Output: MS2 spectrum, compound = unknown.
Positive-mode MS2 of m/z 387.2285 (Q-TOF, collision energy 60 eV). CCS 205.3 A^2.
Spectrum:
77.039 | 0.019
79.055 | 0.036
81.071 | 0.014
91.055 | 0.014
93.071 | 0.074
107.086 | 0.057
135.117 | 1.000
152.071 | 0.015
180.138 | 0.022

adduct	[M+H]+
formula	C22H30N2O4
smiles	COc1ccc(NC(=O)CCNC(=O)C23CC4CC(CC(C4)C2)C3)cc1OC
